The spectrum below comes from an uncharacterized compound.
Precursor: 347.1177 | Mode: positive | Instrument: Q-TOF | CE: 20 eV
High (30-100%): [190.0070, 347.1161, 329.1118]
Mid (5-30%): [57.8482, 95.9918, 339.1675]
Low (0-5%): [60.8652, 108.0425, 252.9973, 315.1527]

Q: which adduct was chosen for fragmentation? [M+H]+
Deduce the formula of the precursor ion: C16H19N4O3S+
Identify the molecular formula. C16H18N4O3S
Any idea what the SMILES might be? O=C(O)CCC1CCCN(C(=O)c2csc(-c3ncccn3)n2)C1
